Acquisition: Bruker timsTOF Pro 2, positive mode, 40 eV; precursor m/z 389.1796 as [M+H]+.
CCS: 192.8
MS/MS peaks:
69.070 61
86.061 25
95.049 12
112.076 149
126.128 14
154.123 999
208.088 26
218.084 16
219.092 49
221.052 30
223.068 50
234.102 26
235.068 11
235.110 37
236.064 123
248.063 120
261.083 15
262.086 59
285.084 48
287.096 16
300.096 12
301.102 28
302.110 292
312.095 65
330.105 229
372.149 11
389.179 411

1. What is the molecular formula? C20H22F2N4O2
2. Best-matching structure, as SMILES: C(=O)(NCCC)C1CCN(c2c(C#N)cnc3ccc(OC(F)F)cc23)CC1
